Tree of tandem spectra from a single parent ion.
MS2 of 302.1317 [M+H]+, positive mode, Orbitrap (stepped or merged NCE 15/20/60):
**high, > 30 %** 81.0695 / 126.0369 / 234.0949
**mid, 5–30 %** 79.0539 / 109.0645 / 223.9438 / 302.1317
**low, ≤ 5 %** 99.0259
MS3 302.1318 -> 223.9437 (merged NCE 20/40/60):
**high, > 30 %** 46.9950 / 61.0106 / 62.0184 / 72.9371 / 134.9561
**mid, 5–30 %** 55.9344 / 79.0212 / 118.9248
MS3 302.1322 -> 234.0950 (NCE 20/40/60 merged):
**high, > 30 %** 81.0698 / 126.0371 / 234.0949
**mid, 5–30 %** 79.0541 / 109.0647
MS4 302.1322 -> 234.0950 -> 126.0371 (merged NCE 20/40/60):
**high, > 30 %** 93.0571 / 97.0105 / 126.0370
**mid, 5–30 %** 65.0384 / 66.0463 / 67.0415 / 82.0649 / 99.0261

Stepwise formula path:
C16H20N3OS+ -(C3H4N2)-> C13H16NOS+ -(C7H8O)-> C6H8NS+
formula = C16H19N3OS
smiles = O=C(NCC(c1ccsc1)n1cccn1)C1CC=CCC1
